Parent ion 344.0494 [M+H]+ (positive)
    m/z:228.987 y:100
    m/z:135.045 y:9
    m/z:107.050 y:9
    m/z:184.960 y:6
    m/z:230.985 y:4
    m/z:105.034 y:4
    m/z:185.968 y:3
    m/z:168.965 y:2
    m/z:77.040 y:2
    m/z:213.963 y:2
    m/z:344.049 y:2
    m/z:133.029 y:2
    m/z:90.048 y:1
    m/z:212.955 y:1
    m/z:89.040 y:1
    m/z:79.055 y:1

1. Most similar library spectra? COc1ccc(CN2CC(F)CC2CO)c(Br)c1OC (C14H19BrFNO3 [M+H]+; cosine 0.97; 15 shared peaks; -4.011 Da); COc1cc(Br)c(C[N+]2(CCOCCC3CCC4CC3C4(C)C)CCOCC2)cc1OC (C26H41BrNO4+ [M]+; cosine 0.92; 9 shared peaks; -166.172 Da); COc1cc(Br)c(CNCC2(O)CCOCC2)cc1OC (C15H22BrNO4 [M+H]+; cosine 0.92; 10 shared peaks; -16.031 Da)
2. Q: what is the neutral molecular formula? C14H18BrNO4
3. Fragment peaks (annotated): 228.987 C9H10BrO2+, 184.960 C7H6BrO+, 135.045 C8H7O2+, 107.050 C7H7O+, 105.034 C7H5O+
4. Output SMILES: COc1ccc(CN2CCCC2C(=O)O)c(Br)c1OC
5. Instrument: Bruker timsTOF Pro 2
6. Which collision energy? 20/40/60 eV combined
7. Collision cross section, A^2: 165.2
